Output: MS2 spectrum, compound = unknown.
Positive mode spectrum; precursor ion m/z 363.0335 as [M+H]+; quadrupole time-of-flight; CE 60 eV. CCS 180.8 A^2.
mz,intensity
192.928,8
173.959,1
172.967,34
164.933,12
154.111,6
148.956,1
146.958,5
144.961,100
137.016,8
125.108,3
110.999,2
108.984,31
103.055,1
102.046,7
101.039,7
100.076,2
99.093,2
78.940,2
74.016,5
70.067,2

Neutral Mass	362.0259
Precursor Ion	C14H17Cl2N2O3S+
Fragments	164.933 C5H3Cl2S+; 144.961 C6H3Cl2+; 108.984 C6H2Cl+
Formula	C14H16Cl2N2O3S
Rdbe	7
Groups	benzene ring, aryl chloride
Smiles	CC(c1nc(C(C)(C)C)no1)S(=O)(=O)c1ccc(Cl)c(Cl)c1
